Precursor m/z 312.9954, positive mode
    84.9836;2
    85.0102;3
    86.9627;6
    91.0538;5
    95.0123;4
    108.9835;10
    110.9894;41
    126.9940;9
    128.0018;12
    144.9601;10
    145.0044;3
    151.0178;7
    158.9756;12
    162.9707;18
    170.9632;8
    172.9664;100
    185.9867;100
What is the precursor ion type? [M+H]+
Which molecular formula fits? C13H10Cl2N2OS
Key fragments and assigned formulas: 185.9867 C8H6Cl2N+; 170.9632 C7H3Cl2N+; 144.9601 C6H3Cl2+; 110.9894 C5H3OS+; 108.9835 C6H2Cl+
From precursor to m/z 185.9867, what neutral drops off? C5H5NOS
Can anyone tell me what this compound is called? N'-[1-(2,5-dichlorophenyl)ethylidene]-2-thiophenecarbohydrazide
Report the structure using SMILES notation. CC(=NNC(=O)c1cccs1)c1cc(Cl)ccc1Cl
Instrument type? Orbitrap ID-X
Energy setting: NCE 60
